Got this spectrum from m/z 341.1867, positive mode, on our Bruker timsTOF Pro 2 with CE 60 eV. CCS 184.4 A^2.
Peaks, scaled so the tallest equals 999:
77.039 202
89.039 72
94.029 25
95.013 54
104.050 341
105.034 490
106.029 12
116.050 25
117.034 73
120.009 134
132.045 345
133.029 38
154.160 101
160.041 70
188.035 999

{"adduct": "[M+H]+", "formula": "C20H24N2O3", "smiles": "O=C(c1ccc(-c2ccco2)[nH]c1=O)N1CCC2(CCCCC2)CC1"}
